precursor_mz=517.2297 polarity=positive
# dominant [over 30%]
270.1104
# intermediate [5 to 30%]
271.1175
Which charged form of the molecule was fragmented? [2M+Na]+. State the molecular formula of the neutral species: C14H17NO3. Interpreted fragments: 270.1104 C14H17NNaO3+. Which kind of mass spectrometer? Bruker timsTOF Pro 2. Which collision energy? stepped 20/40/60 eV. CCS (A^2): 223.4.
